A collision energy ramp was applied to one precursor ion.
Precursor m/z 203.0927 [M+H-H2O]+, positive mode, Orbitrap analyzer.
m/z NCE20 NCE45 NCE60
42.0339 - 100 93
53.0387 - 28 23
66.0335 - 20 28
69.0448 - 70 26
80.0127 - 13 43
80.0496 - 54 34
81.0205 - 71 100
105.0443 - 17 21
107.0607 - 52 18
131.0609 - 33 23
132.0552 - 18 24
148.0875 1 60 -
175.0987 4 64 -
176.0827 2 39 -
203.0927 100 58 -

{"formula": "C10H12N4O2", "smiles": "Cc1cnn(-c2c(C(=O)O)c(C)nn2C)c1"}
